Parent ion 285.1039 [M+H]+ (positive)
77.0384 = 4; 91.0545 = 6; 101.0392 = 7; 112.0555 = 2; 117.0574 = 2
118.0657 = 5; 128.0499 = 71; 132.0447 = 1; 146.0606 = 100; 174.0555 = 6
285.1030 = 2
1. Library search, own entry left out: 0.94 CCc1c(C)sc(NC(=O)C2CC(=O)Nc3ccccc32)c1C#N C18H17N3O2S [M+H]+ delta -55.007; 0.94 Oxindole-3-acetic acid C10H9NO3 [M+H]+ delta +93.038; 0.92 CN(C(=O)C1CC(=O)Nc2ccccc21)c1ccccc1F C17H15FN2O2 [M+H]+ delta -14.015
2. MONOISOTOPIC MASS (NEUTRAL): 284.0961
3. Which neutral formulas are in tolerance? C18H17ClO (-0.6 ppm), C16H13FN2O2 (+1.8 ppm), C8H20N4O3S2 (-3.7 ppm), C11H14ClFN6 (+4.8 ppm), C9H18F2N4S2 (+8.9 ppm); 30 CHNOPSFCl formulas within 10 ppm
4. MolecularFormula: C16H13FN2O2
5. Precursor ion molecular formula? C16H14FN2O2+
6. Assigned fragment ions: 174.0555 C10H8NO2+; 146.0606 C9H8NO+; 128.0499 C9H6N+; 118.0657 C8H8N+; 91.0545 C7H7+; 77.0384 C6H5+
7. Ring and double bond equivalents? 11
8. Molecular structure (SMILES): O=C1CC(C(=O)Nc2ccccc2F)c2ccccc2N1
9. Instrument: Bruker timsTOF Pro 2
10. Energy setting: 20/40/60 eV combined
11. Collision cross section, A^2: 164.9
